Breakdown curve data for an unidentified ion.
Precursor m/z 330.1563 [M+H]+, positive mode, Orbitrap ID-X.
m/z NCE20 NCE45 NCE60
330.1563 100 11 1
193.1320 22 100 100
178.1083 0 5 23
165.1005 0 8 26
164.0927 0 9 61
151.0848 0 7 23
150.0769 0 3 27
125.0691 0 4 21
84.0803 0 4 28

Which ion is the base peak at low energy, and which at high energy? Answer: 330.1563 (C16H20N5O3+) and 193.1320 (C9H15N5+), respectively.
{"formula": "C16H19N5O3", "smiles": "c1cc(OCc2nc(N)nc(N3CCCCC3)n2)cc2c1OCO2"}
